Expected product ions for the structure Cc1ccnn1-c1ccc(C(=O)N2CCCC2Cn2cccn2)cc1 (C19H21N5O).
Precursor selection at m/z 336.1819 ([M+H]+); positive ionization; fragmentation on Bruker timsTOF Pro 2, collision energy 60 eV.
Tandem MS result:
mz,intensity
89.0389,162
90.0341,95
103.0546,138
116.0498,842
117.0451,130
128.0595,187
130.0657,440
142.0530,179
155.0614,206
156.0685,257
157.0765,796
185.0715,999
Collision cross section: 187.2
